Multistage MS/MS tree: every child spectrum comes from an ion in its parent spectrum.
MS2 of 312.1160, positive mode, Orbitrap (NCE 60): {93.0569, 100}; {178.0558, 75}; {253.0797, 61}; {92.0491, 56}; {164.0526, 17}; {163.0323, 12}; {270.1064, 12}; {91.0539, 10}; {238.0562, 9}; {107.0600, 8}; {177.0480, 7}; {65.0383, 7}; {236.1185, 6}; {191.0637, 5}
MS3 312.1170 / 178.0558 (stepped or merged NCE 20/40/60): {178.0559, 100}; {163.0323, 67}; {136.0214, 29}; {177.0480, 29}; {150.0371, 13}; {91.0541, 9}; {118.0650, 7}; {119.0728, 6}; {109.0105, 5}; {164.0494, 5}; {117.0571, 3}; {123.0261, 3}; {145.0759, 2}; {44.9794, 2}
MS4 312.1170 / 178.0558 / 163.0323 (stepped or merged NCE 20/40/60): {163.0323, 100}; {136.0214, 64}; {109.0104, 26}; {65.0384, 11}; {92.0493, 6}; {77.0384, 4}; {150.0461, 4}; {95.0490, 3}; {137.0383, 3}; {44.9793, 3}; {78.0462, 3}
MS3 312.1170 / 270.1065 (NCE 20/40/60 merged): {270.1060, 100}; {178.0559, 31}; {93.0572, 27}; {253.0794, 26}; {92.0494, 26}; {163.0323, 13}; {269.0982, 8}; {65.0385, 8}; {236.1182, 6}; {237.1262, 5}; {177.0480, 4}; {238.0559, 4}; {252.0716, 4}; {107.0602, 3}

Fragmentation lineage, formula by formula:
C17H18N3OS+, minus C8H8NO gives C9H10N2S+, minus CH3 gives C8H7N2S+
C17H18N3OS+, minus C2H2O gives C15H16N3S+
Adduct	[M+H]+
Formula	C17H17N3OS
Smiles	CC(=O)N(Cc1cccnc1)c1nc2cc(C)c(C)cc2s1
